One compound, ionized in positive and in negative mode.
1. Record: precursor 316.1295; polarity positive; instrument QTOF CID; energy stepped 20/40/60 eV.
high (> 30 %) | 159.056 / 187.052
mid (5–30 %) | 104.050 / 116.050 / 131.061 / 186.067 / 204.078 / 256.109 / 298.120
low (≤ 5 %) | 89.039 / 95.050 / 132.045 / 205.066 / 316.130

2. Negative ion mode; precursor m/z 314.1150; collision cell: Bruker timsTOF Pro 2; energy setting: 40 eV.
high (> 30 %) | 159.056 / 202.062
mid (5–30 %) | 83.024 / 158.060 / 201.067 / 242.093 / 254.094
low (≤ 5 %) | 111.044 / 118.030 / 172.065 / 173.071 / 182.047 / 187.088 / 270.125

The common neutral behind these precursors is 315.1222 from 316.1295 as [M+H]+; 315.1223 from 314.1150 as [M-H]-.
Which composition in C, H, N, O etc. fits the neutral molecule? C16H17N3O4
Main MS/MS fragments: from the [M-H]- precursor, 254.094 C14H12N3O2-; 242.093 C13H12N3O2-; 202.062 C10H8N3O2-; 159.056 C9H7N2O-; 158.060 C10H8NO-
Deduced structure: O=C(O)CC1(NC(=O)c2cccc(-n3cc[nH]c3=O)c2)CCC1
Putative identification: 2-{1-[3-(2-oxo-2,3-dihydro-1H-imidazol-1-yl)benzamido]cyclobutyl}acetic acid
